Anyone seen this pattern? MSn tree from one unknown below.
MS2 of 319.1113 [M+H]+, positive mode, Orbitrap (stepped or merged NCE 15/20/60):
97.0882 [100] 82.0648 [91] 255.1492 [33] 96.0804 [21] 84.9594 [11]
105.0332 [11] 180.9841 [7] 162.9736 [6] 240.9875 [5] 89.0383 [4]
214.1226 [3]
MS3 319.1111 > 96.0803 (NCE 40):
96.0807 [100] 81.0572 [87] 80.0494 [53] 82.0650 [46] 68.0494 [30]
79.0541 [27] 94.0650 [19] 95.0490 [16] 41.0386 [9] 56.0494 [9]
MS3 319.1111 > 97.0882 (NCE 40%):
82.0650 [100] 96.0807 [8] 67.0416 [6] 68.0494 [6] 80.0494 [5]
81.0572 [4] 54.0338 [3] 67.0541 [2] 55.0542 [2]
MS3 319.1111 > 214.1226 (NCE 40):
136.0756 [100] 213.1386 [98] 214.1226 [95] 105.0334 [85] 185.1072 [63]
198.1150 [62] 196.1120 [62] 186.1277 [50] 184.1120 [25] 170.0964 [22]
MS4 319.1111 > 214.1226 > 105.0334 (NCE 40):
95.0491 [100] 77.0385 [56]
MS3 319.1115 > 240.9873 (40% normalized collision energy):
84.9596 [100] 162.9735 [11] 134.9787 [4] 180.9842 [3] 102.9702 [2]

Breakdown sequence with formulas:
C16H19N2O3S+ -(C10H9NO3S)-> C6H10N+
C16H19N2O3S+ -(C10H8NO3S)-> C6H11N+
{"formula": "C16H18N2O3S", "smiles": "Cc1nc(S(=O)(=O)N2CCCC3CC32)c(-c2ccccc2)o1"}
